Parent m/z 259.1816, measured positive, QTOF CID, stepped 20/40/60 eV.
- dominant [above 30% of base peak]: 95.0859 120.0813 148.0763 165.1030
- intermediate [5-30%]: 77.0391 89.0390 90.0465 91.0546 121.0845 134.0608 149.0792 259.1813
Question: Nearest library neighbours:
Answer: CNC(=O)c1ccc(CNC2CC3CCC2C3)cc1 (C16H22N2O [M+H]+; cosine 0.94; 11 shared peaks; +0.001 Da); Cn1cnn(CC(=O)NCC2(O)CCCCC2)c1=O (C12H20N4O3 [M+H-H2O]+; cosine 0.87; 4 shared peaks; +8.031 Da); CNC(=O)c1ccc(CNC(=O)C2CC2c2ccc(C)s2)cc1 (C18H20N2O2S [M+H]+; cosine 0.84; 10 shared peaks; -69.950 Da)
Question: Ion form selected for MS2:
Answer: [M+H]+
Question: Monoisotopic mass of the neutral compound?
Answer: 258.1732
Question: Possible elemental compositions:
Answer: C15H27ClO (-2.8 ppm), C16H22N2O (+4.3 ppm), C11H22F4N2 (+9.3 ppm); 7 CHNOPSFCl formulas within 10 ppm
Question: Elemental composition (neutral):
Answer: C16H22N2O
Question: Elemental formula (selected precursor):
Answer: C16H23N2O+
Question: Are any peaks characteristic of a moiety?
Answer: 91.0546 = benzyl/tropylium, 77.0391 = phenyl
Question: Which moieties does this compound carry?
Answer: amide; secondary amine; benzene ring
Question: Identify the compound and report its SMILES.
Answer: CNC(=O)c1ccc(CNC23CCCCC2C3)cc1
